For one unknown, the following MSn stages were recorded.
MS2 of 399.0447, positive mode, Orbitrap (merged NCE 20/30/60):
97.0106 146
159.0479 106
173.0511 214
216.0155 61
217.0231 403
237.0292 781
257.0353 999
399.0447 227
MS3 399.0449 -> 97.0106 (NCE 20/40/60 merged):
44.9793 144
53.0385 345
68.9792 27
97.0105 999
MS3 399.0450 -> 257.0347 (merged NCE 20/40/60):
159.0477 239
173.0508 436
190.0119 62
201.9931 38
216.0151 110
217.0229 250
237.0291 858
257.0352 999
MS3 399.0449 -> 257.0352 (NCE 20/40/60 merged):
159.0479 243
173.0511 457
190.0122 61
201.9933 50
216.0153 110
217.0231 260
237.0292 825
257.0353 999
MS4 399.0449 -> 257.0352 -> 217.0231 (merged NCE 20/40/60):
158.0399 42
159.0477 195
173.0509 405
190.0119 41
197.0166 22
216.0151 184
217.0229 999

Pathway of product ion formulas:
C17H14F3N2O2S2+ -(C12H9F3N2O2S)-> C5H5S+
C17H14F3N2O2S2+ -(C6H6O2S)-> C11H8F3N2S+ -(F2H2)-> C11H6FN2S+
Q: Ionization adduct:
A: [M+H]+
Q: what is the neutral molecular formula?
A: C17H13F3N2O2S2
Q: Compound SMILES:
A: O=C(Cc1cccs1)OC1CN(c2nc3c(C(F)(F)F)cccc3s2)C1
